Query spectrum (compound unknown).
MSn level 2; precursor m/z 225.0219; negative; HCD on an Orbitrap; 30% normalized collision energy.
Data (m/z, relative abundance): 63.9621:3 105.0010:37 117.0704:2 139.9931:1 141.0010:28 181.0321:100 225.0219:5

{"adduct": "[M-H]-", "neutral_losses": "CO2 (carbon dioxide) to 181.0321", "formula": "C10H10O4S", "smiles": "C(=O)(O)c1ccc(S(=O)(=O)C2CC2)cc1"}
